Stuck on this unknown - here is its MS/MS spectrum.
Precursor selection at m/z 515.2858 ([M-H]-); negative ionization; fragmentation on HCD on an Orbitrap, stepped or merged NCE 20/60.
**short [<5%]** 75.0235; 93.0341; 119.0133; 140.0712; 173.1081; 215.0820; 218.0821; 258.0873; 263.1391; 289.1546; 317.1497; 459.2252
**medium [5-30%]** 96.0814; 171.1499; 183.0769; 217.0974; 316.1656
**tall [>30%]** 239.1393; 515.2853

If [M-H]- is correct, the neutral compound is 515.2858 + 1.0073 = 516.2931 Da.
Taking C27H40N4O6 from the 90 candidates at 5 ppm (-3.3 ppm error, RDBE 10).
Diagnostic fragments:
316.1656 C17H22N3O3-, loss of C10H17NO3
239.1393 C12H19N2O3-, loss of C15H20N2O3
217.0974 C12H13N2O2-, loss of C15H26N2O4
183.0769 C8H11N2O3-, loss of C19H28N2O3
96.0814 C6H10N-, loss of C21H29N3O6
Substructure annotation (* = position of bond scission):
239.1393 *C1C(=O)N(CCCC)C(=O)N(CCCC)C1=O
The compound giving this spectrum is DiBAC4(3), C27H40N4O6, SMILES CCCCN1C(=O)C(=CC=CC2C(=O)N(CCCC)C(=O)N(CCCC)C2=O)C(=O)N(CCCC)C1=O.
